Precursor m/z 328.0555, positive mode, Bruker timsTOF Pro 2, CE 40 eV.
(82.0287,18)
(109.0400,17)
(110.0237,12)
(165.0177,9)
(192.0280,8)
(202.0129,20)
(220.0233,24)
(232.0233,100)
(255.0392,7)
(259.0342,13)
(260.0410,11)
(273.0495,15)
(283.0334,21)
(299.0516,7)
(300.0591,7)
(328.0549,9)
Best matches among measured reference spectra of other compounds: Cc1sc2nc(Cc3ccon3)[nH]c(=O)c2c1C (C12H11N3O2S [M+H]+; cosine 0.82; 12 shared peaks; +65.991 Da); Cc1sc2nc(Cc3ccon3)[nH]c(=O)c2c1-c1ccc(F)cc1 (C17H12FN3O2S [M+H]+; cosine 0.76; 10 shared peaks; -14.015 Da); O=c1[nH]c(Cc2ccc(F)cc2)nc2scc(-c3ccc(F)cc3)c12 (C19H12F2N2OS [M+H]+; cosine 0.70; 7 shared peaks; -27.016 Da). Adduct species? [M+H]+. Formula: C16H10FN3O2S. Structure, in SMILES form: O=c1[nH]c(Cc2ccon2)nc2scc(-c3ccc(F)cc3)c12.
